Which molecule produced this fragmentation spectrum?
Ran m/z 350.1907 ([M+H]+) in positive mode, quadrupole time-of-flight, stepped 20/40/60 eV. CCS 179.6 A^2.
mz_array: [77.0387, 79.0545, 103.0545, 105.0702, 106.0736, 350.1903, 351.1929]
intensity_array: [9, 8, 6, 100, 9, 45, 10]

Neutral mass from [M+H]+: 350.1907 - 1.0073 = 349.1834 Da.
Taking C18H27N3O2S from the 38 candidates at 10 ppm (+2.9 ppm error, RDBE 7).
Annotated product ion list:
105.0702 C8H9+, loss of C10H19N3O2S
103.0545 C8H7+, loss of C10H21N3O2S
79.0545 C6H7+, loss of C12H21N3O2S
77.0387 C6H5+, loss of C12H23N3O2S; phenyl
Annotation: Cc1ccccc1CN1CCCN(S(=O)(=O)CCCCC#N)CC1, C18H27N3O2S
